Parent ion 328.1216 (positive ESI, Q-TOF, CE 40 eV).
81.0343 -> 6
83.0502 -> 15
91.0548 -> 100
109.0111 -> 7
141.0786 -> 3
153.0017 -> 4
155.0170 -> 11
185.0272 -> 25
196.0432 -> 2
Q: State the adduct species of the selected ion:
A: [M+H]+
Q: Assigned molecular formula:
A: C15H21NO5S
Q: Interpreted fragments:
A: 185.0272 C8H9O3S+, 91.0548 C7H7+, 83.0502 C5H7O+
Q: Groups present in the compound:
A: methoxy, sulfonamide, benzene ring, morpholine
Q: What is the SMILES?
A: COCc1ccccc1S(=O)(=O)N1CCOCC12CCOC2
